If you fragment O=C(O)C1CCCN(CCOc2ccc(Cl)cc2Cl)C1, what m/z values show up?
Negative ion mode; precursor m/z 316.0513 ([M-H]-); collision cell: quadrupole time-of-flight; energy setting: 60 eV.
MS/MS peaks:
>30%:
124.9800 160.9570
5-30%:
124.9833 160.9639
